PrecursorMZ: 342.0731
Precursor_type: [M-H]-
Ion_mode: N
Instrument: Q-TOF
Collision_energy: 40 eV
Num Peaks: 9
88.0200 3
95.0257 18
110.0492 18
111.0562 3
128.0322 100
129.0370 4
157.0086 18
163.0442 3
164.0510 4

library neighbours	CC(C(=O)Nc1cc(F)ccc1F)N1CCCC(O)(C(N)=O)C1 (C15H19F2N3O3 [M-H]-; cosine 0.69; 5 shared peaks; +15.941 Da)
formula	C14H15F2N3O3S
groups	amide, benzene ring, aryl fluoride
smiles	CCc1noc(CS(=O)C(C)C(=O)Nc2c(F)cccc2F)n1
